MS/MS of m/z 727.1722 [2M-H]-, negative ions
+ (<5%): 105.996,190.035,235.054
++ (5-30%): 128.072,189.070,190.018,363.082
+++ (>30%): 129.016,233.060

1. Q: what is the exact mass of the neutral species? 364.0904
2. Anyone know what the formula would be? C14H18F2N2O5S
3. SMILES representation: O=C(O)C1CCN(S(=O)(=O)NCCOc2ccc(F)cc2F)CC1
4. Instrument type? Bruker timsTOF Pro 2
5. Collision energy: 60 eV
6. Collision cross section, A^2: 262.9
